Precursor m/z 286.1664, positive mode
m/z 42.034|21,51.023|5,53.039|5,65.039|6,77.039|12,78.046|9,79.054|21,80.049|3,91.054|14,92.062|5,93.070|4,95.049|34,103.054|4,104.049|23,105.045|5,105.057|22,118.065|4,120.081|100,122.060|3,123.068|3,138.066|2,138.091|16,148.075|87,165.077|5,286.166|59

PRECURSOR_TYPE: [M+H]+. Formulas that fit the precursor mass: C7H21ClFN9 (-0.4 ppm), C15H19N5O (+0.6 ppm), C12H20FN5O2 (-3.4 ppm); 5 CHNOPSFCl formulas within 5 ppm. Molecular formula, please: C15H19N5O. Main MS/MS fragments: 148.075 C9H10NO+; 120.081 C8H10N+; 105.057 C7H7N+; 104.049 C7H6N+; 91.054 C7H7+; 79.054 C6H7+; 77.039 C6H5+; 42.034 C2H4N+. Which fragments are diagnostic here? 77.039 = phenyl. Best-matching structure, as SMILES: Cc1nnc(NC(=O)c2cccc(N(C)C)c2)n1C1CC1. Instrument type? Orbitrap ID-X, MSn scans merged into one pseudo-MS2. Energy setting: NCE 20/30/40/60 merged.
